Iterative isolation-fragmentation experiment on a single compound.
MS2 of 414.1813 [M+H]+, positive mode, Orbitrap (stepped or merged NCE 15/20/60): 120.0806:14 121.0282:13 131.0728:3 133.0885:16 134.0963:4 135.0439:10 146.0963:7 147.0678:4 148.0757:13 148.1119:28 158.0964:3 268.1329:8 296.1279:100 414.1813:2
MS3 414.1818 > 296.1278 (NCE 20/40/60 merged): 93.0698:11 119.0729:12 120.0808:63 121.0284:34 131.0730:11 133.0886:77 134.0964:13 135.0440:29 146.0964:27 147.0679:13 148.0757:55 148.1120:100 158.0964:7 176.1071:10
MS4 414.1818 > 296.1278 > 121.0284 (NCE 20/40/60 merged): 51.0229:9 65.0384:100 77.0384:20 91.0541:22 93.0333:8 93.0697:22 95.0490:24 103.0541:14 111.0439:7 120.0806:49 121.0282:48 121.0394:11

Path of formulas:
C25H24N3O3+ -(C7H6N2)-> C18H18NO3+ -(C11H13NO)-> C7H5O2+
1. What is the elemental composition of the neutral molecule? C25H23N3O3
2. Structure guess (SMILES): CCc1cccc(C)c1NC(=O)COc1ccccc1C(=O)Nc1ccc(C#N)cc1
